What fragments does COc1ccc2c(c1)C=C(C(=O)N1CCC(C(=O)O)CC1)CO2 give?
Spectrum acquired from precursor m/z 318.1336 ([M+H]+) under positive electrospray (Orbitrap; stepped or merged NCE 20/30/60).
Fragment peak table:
67.054 3 C5H7+
82.065 2 C5H8N+
102.046 2 C8H6+
103.054 2 C8H7+
105.070 2 C8H9+
118.041 15 C8H6O+
128.070 4 C6H10NO2+
131.049 4 C9H7O+
133.065 2 C9H9O+
145.065 3 C10H9O+
146.036 15 C9H6O2+
161.060 62 C10H9O2+
189.054 100 C11H9O3+
318.133 6 C17H20NO5+
